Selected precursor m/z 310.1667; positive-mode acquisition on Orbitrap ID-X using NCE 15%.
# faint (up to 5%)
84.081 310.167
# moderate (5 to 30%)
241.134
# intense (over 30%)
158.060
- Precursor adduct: [M+H]+
- what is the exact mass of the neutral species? 309.1590
- Formula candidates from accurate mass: C9H21ClFN9 (+0.6 ppm), C14H28FNOS2 (-0.7 ppm), C17H19N5O (+1.5 ppm), C15H24N3O2P (-3.8 ppm); 10 CHNOPSFCl formulas within 5 ppm
- Deduce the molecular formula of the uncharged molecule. C17H19N5O
- Composition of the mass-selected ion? C17H20N5O+
- List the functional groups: tertiary amine; benzene ring; piperidine
- Structure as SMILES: c1ccc(-c2ncc(CN3CCCC(n4cncn4)C3)o2)cc1
